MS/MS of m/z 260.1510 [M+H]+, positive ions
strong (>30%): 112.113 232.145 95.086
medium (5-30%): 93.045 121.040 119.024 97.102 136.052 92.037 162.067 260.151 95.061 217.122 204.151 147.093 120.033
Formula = C13H17N5O
Rdbe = 8
Groups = amide, pyridine, pyrrolidine
Smiles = C1(C)CCC(C)(C)N1C(=O)c1ccc2nnnn2c1
Instrument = Bruker timsTOF Pro 2
Collision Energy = stepped 20/40/60 eV
Ccs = 162.4
